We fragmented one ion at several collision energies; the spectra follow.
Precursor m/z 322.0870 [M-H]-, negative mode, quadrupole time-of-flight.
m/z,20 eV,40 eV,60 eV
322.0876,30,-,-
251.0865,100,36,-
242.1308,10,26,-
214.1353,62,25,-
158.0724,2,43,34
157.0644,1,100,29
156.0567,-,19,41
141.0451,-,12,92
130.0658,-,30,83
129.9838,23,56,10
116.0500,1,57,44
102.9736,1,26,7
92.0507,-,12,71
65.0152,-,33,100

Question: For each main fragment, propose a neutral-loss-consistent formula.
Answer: 130.0658 C9H8N-, 129.9838 C3H2N2O2S-, 116.0500 C8H6N-, 92.0507 C6H6N-, 65.0152 C3HN2-
Question: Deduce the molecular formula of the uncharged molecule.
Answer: C14H17N3O4S
Question: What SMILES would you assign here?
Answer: CCCCN(c1ccccc1C(=O)O)S(=O)(=O)c1cn[nH]c1
